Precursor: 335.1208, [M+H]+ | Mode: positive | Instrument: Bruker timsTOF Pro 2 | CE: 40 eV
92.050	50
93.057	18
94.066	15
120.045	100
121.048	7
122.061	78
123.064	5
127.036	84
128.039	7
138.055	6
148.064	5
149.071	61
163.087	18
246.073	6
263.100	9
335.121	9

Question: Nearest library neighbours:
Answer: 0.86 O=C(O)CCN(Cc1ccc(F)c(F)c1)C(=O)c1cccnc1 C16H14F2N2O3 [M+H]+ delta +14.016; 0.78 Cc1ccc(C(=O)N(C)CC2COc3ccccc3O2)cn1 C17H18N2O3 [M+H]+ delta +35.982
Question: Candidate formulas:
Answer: C17H16F2N2O3 (+1.9 ppm), C13H15FN8S (+3.2 ppm), C12H25ClFO5P (+6.9 ppm); 75 CHNOPSFCl formulas within 10 ppm
Question: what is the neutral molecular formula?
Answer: C17H16F2N2O3
Question: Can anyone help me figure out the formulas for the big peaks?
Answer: 127.036 C7H5F2+, 122.061 C7H8NO+, 120.045 C7H6NO+
Question: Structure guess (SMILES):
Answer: Cc1ccc(C(=O)N(CCC(=O)O)Cc2ccc(F)c(F)c2)cn1
